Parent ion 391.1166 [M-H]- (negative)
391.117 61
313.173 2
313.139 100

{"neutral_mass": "392.1242", "formula": "C14H19F3N6O2S", "precursor_ion": "C14H18F3N6O2S-", "fragments": "313.139 C13H16F3N6-", "rdbe": "7", "groups": "sulfonamide, pyrrolidine, trifluoromethyl", "smiles": "Cc1c(NCC2CCCN2S(C)(=O)=O)nn2c(C(F)(F)F)nnc2c1C", "instrument": "Orbitrap ID-X", "collision_energy": "NCE 20"}
